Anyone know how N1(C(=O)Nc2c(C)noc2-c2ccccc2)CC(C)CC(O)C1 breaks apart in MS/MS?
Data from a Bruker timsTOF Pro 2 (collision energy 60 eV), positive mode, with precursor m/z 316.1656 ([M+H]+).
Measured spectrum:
strong (>30%): 81.0704 [C6H9+] 98.0969 [C6H12N+] 79.0547 [C6H7+] 77.0391 [C6H5+] 82.0293 [C4H4NO+]
medium (5-30%): 173.1076 131.0726 [C9H9N+] 203.0639 82.0654 [C5H8N+] 96.0810 [C6H10N+] 130.0653 [C9H8N+] 96.0451 [C5H6NO+] 105.0333 [C7H5O+] 114.0343 [C8H4N+]
